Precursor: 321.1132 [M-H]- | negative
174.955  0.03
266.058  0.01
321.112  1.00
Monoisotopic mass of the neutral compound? 322.1205
Which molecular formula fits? C20H18O4
Predicted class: Phenylpropanoids and polyketides > Flavonoids > Flavones
Which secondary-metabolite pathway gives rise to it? Shikimates and Phenylpropanoids; Flavonoids; Flavones
Top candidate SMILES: CC(C)=CCc1cc2c(=O)cc(-c3ccc(O)cc3)oc2cc1O
Name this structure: Licoflavone A
Which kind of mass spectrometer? Orbitrap ID-X
Energy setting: 20% (normalized)
